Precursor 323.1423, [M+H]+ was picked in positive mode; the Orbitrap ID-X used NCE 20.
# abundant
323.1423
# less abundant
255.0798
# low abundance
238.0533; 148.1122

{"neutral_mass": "322.1351", "formula": "C16H22N2O3S", "smiles": "O=C(NC1CCCC1)c1ccc(N2CCCCS2(=O)=O)cc1"}
